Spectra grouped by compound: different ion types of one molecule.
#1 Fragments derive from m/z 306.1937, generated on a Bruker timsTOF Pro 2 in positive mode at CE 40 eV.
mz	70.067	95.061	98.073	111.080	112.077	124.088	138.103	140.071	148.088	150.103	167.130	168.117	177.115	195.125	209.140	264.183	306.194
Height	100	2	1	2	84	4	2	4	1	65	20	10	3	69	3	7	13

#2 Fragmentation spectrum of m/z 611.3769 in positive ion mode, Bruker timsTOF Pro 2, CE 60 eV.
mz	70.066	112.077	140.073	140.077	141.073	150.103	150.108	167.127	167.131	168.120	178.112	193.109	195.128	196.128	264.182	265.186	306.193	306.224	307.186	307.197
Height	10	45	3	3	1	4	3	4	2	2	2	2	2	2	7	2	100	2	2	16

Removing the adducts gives 305.1864 from 306.1937 as [M+H]+, 305.1848 from 611.3769 as [2M+H]+.
formula	C15H23N5O2
fragments	from the [2M+H]+ precursor, 306.193 C15H24N5O2+; 264.182 C13H22N5O+; 150.103 C8H12N3+; 112.077 C6H10NO+; 70.066 C4H8N+
smiles	CCc1nnc2n1CC(NC(=O)C1CCCN1C(C)=O)CC2
